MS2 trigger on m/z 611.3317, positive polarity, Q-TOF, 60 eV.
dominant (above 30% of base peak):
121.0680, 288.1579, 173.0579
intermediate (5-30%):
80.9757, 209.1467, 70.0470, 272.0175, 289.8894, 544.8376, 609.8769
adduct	[2M+H]+
formula	C17H23NO4
fragments	288.1579 C17H22NO3+, 173.0579 C11H9O2+
smiles	CCCCN1C(=O)CCC(C(=O)O)C1c1ccc(OC)cc1
